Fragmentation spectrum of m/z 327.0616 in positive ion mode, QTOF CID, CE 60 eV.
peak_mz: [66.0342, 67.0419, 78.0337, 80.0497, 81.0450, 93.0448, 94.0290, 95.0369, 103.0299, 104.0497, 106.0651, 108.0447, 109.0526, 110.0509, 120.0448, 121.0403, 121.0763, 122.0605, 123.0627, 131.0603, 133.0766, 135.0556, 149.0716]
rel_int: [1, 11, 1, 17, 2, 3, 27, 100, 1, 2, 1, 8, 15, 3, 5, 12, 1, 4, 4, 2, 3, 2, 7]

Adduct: [M+H]+
Formula: C14H12F2N2O3S
Proposed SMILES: CC1CN(S(=O)(=O)c2ccc(F)cc2F)c2cccnc2O1
